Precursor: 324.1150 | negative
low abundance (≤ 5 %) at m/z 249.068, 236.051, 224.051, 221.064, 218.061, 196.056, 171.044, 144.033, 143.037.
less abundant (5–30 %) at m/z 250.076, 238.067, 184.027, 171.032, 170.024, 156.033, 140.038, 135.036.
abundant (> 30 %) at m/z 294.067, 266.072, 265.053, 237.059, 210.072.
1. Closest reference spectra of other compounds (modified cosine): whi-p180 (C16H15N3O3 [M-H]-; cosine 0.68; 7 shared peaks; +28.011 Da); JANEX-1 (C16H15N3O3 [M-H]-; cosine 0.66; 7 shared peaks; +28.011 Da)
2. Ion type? [M-H]-
3. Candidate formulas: C18H16FN3O2 (-1.2 ppm), C20H20ClNO (-3.3 ppm), C15H17F2N3O3 (-4.7 ppm); 24 CHNOPSFCl formulas within 5 ppm
4. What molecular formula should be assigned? C18H16FN3O2
5. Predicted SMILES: COc1cc2c(cc1OC)-c1[nH]nc(Nc3cccc(F)c3)c1C2
6. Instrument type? Orbitrap ID-X
7. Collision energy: NCE 60
